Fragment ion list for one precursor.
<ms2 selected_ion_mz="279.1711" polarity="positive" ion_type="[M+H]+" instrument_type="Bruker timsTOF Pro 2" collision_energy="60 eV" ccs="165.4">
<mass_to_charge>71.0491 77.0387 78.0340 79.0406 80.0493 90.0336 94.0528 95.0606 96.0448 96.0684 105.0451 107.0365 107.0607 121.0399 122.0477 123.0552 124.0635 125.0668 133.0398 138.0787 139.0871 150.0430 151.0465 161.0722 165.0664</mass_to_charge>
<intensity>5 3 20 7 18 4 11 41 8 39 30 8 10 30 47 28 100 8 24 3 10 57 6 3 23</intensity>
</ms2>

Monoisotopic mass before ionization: 278.1630
Interpreted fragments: 150.0430 C7H6N2O2+; 124.0635 C6H8N2O+; 122.0477 C6H6N2O+; 96.0684 C5H8N2+; 95.0606 C5H7N2+
To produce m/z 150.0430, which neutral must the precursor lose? C8H17O
Q: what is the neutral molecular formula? C15H22N2O3
Rings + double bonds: 6
What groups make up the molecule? amide; methoxy; pyridine
Can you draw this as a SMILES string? CCC1OCCCC1C(=O)Nc1ccc(OC)nc1C
Best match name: 2-ethyl-N-(6-methoxy-2-methylpyridin-3-yl)oxane-3-carboxamide
